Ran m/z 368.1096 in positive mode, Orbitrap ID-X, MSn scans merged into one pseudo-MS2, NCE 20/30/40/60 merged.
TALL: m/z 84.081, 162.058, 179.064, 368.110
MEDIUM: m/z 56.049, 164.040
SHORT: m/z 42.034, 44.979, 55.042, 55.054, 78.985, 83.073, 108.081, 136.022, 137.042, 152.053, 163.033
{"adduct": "[M+H]+", "formula": "C16H21N3O3S2", "diagnostic_ions": "84.081 = tetrahydropyridinium (piperidine type)", "smiles": "Cc1cc(C)c2sc(NC(=O)C3CCCCN3S(C)(=O)=O)nc2c1"}
